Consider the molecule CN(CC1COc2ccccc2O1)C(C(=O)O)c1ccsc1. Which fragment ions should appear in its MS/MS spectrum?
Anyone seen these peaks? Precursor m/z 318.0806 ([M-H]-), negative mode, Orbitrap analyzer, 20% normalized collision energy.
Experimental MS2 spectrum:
108.0213 207
109.0291 999
274.0909 191
